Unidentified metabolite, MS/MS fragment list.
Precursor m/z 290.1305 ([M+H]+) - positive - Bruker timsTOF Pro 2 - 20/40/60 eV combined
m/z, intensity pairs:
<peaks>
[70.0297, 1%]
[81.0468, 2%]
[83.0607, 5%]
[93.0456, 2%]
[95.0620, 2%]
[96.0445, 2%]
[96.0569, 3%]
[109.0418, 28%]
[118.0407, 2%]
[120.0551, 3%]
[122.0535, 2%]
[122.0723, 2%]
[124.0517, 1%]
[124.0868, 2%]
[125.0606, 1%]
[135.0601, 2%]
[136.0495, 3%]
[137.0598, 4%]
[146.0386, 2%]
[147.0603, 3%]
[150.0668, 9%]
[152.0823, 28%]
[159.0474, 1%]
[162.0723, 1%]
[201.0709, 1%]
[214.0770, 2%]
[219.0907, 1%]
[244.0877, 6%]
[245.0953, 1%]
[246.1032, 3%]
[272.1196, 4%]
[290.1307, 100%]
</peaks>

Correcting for [M+H]+, the parent compound comes out at 290.1305 - 1.0073 = 289.1232 Da.
Elemental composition C15H16FN3O2 (+2.0 ppm, RDBE 9), picked from 25 formulas within 10 ppm.
The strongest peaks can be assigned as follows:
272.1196 C15H15FN3O+, loss of water (H2O)
244.0877 C13H11FN3O+, loss of C2H6O
152.0823 C7H10N3O+, loss of C8H7FO
147.0603 C10H8F+, loss of C5H9N3O2
83.0607 C4H7N2+, loss of C11H10FNO2
Spectrum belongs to 2-(4-fluorophenyl)-4-(4-methoxypyrimidin-2-yl)morpholine (C15H16FN3O2); structure given as COc1ccnc(N2CCOC(c3ccc(F)cc3)C2)n1.
